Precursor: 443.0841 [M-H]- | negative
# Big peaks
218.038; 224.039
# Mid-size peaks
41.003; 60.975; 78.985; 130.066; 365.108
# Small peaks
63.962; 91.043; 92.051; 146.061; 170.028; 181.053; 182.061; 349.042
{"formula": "C22H21ClN2O4S", "fragments": "224.039 C10H10NO3S-, 218.038 C12H9ClNO-, 60.975 CHOS-", "groups": "amide, aniline nitrogen, sulfonamide, benzene ring, aryl chloride", "smiles": "CC(C(=O)Nc1cc(Cl)ccc1Oc1ccccc1)N(c1ccccc1)S(C)(=O)=O", "instrument": "Orbitrap ID-X, MSn scans merged into one pseudo-MS2", "collision_energy": "NCE 20/30/40/60 merged"}
